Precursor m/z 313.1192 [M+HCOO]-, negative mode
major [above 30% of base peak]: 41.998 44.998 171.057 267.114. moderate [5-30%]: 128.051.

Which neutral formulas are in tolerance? C16H16N2O2 (-0.7 ppm), C7H18FN6O2P (-1.1 ppm), C8H18ClFN6O (-1.7 ppm), C11H17ClN6 (+2.5 ppm), C13H17FN2O3 (-4.9 ppm); 11 CHNOPSFCl formulas within 5 ppm
Which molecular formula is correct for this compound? C16H16N2O2
Major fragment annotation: 267.114 C16H15N2O2-; 171.057 C10H7N2O-; 128.051 C9H6N-; 41.998 CNO-
Deduced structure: c1(C(=O)NC2C=CC(CO)C2)cccc2cnccc12
MS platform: Orbitrap ID-X, MSn scans merged into one pseudo-MS2
CE: merged NCE 15/20/40/60
